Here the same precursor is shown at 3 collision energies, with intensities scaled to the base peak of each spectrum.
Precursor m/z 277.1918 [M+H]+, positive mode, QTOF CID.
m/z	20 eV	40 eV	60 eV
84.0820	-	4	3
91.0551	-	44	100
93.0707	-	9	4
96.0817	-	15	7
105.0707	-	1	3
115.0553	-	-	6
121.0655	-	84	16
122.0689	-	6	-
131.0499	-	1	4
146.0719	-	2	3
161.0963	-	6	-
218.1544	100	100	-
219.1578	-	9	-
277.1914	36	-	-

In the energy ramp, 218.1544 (C14H20NO+) starts as the base peak and 91.0551 (C7H7+) ends as it.
Question: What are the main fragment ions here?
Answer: 218.1544 C14H20NO+, 121.0655 C8H9O+, 96.0817 C6H10N+, 91.0551 C7H7+
Question: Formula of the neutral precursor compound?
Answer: C16H24N2O2
Question: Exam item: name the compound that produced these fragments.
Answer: 3-{3-[(2-methoxyphenyl)methyl]piperidin-1-yl}propanamide
Question: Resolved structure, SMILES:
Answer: COc1ccccc1CC1CCCN(CCC(N)=O)C1
